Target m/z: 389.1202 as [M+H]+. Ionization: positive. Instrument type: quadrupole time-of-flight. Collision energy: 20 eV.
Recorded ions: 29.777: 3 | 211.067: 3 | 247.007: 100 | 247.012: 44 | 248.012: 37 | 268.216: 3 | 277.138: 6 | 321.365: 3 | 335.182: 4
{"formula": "C19H21ClN4OS", "smiles": "CNC(=O)C1CCN(Cc2c(-c3ccc(Cl)cc3)nc3sccn23)CC1", "name": "1-{[6-(4-chlorophenyl)imidazo[2,1-b][1,3]thiazol-5-yl]methyl}-N-methylpiperidine-4-carboxamide"}
